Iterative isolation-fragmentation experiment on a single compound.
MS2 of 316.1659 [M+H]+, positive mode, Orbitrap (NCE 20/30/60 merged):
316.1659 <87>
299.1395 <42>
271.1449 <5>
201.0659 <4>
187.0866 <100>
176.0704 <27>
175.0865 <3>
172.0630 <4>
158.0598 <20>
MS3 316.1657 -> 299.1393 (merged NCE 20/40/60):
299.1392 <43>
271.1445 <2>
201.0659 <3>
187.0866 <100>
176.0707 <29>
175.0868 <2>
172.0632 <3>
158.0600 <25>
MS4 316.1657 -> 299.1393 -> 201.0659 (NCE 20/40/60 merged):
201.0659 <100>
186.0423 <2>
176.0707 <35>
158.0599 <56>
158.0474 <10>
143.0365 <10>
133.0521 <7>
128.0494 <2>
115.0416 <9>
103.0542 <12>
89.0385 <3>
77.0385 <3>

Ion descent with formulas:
C17H22N3O3+ -(H3N)-> C17H19N2O3+
FORMULA	C17H21N3O3
SMILES	COc1ccc2ccc(NCC3(C(N)=O)CCOCC3)nc2c1
